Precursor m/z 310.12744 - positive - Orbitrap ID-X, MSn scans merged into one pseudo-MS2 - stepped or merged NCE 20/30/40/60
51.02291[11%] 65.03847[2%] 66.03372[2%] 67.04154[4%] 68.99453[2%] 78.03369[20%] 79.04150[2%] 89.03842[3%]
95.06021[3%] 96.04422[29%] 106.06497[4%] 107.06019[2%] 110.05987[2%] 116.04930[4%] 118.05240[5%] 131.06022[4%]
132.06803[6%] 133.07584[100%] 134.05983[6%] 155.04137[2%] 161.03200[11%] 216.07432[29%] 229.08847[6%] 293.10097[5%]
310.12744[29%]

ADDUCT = [M+H]+
CANDIDATE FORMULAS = C14H14F3N5 (+0.1 ppm), C16H20FNO2S (+0.9 ppm), C9H20FN7S2 (-1.3 ppm), C15H19NO6 (-3.5 ppm); 12 CHNOPSFCl formulas within 5 ppm
FORMULA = C14H14F3N5
SMILES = Cc1nc(NC2CN(c3ccccn3)C2)cc(C(F)(F)F)n1
